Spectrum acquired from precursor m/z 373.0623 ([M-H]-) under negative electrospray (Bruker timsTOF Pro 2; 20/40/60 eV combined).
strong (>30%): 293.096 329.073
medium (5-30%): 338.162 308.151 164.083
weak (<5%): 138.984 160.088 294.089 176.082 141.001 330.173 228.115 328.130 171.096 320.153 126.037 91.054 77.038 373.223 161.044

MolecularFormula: C15H19ClN2O5S. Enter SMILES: O=C(O)c1ccc(S(=O)(=O)NCC2(N3CCOCC3)CC2)cc1Cl.
